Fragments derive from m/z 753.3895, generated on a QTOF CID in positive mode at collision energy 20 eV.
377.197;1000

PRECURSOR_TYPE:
[2M+H]+
Calculate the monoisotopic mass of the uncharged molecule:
376.1899
What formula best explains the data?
C22H24N4O2
Peak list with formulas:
377.197 C22H25N4O2+
